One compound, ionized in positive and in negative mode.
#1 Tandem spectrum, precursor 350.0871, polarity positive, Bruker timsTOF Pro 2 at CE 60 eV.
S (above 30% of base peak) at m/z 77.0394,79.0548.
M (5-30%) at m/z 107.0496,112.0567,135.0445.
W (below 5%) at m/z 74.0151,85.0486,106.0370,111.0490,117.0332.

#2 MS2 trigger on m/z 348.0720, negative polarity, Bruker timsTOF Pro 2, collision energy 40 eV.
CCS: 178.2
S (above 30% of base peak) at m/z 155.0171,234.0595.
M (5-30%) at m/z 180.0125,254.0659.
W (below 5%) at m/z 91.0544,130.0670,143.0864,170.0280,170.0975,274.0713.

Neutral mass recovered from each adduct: 349.0798 from 350.0871 as [M+H]+, 349.0793 from 348.0720 as [M-H]-.
- Neutral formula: C14H17F2NO5S
- Which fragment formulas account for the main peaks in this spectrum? from the [M+H]+ precursor, 135.0445 C8H7O2+; 107.0496 C7H7O+; 79.0548 C6H7+; 77.0394 C3H6FO+; 74.0151 C6H2+
- Top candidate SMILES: Cc1c(C(=O)O)cccc1S(=O)(=O)N1CCC(F)(F)C(CO)C1
